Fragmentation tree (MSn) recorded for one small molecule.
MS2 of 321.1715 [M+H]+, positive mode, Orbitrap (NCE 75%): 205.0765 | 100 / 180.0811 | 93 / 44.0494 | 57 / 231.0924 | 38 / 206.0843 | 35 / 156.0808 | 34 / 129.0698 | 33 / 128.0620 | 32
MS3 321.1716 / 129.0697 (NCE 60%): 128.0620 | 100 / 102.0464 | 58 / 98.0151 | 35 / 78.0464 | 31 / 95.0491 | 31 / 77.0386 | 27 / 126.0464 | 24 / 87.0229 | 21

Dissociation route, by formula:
C19H21N4O+, minus C9H12N4O gives C10H9+
Molecular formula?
C19H20N4O
SMILES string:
n1c2c(C(N)=O)cccc2cn1-c1ccc(C2CCCNC2)cc1
Best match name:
Niraparib
